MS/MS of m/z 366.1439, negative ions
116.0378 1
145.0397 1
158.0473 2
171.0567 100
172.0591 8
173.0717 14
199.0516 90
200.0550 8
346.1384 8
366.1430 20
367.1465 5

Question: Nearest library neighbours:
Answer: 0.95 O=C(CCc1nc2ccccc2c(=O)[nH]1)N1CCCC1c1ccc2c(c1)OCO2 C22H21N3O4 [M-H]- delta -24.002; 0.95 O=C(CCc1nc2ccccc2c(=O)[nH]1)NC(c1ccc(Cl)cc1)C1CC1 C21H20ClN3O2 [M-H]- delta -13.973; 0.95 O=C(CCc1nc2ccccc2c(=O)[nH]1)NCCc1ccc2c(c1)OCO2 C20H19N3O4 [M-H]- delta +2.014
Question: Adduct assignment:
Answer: [M-H]-
Question: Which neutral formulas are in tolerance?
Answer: C20H24ClF2NO (-0.7 ppm), C18H20F3N3O2 (+1.1 ppm), C14H25NO10 (+9.1 ppm); 76 CHNOPSFCl formulas within 10 ppm
Question: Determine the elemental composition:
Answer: C18H20F3N3O2
Question: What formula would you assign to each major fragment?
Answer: 346.1384 C18H18F2N3O2-, 199.0516 C11H7N2O2-, 173.0717 C10H9N2O-, 171.0567 C10H7N2O-
Question: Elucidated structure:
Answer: O=C(CCc1nc2ccccc2c(=O)[nH]1)NC1CCCC(C(F)(F)F)C1
Question: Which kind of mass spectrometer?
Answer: Bruker timsTOF Pro 2
Question: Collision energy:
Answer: 40 eV
Question: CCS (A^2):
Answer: 185.1
